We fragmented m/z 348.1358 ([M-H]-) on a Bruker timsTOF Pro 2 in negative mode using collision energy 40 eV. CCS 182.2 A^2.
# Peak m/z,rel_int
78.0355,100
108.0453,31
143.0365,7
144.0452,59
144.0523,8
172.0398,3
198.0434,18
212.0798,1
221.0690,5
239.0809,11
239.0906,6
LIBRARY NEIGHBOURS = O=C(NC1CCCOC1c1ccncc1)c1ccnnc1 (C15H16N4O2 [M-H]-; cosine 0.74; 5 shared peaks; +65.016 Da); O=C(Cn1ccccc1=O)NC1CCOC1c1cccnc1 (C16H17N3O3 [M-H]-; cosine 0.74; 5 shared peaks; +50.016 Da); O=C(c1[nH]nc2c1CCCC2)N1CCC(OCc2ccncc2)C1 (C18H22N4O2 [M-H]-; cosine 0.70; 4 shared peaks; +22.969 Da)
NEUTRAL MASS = 349.1426
CANDIDATE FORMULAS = C13H25ClN5O2P (-1.0 ppm), C20H19N3O3 (+1.2 ppm), C13H24FN5OS2 (+7.0 ppm), C13H24N3O6P (+8.0 ppm), C17H23N3O3S (-8.4 ppm); 64 CHNOPSFCl formulas within 10 ppm
FORMULA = C20H19N3O3
PRECURSOR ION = C20H18N3O3-
FRAGMENTS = 239.0809 C14H11N2O2-, 198.0434 C11H6N2O2-, 144.0452 C9H6NO-, 143.0365 C9H5NO-, 108.0453 C6H6NO-, 78.0355 C5H4N-
RDBE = 13
NAME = 8-{3-[(pyridin-4-yl)methoxy]pyrrolidine-1-carbonyl}quinolin-2-ol
SMILES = O=C(c1cccc2ccc(O)nc12)N1CCC(OCc2ccncc2)C1
